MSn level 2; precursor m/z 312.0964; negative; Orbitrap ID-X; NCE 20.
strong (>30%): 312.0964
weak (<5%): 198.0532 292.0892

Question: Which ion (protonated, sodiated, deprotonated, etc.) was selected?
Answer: [M-H]-
Question: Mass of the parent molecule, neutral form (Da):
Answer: 313.1038
Question: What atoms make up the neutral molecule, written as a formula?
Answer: C14H14F3N3O2
Question: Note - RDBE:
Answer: 8
Question: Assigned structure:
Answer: Cn1c(NCc2cccc(C(F)(F)F)c2)cc(=O)n(C)c1=O
